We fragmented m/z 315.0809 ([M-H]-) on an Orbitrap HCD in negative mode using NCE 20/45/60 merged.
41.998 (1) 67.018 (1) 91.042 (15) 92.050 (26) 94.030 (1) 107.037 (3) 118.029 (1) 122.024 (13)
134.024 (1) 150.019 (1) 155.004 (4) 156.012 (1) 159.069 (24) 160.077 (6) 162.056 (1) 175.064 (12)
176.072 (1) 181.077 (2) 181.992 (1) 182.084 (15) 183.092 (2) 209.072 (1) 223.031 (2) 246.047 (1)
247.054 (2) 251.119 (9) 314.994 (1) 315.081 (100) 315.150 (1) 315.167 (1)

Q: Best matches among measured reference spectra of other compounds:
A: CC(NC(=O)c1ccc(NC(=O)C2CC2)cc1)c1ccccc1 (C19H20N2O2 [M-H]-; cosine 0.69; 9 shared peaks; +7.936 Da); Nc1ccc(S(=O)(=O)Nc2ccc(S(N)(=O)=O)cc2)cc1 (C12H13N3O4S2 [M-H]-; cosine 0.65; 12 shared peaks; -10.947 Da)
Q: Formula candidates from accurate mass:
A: C16H16N2O3S (0.0 ppm), C12H20F3O2PS (+2.5 ppm), C17H9FN6 (+2.9 ppm), C10H17N6O2PS (+3.3 ppm); 33 CHNOPSFCl formulas within 5 ppm
Q: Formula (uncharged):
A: C16H16N2O3S
Q: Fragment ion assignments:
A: 159.069 C10H9NO-; 92.050 C6H6N-; 91.042 C6H5N-
Q: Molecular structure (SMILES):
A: O=C(Nc1ccc(S(=O)(=O)Nc2ccccc2)cc1)C1CC1
